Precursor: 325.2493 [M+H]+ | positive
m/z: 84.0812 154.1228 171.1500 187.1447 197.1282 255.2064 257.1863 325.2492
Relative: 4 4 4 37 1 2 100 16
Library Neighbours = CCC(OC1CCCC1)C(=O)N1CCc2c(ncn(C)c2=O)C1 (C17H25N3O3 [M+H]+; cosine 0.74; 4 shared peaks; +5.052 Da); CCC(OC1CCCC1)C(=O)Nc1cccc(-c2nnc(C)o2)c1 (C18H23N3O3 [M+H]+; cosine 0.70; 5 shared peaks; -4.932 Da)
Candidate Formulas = C11H32N8OS (+0.1 ppm), C18H32N2O3 (+2.3 ppm), C12H33N6O2P (+5.4 ppm), C13H30F2N6O (-8.9 ppm); 12 CHNOPSFCl formulas within 10 ppm
Formula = C18H32N2O3
Diagnostic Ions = 84.0812 = tetrahydropyridinium (piperidine type)
Smiles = O=C(NC1CCN(C(=O)CCC)CC1)C(CC)OC1CCCC1
Instrument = Bruker timsTOF Pro 2
Collision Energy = 20 eV
Ccs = 185.2
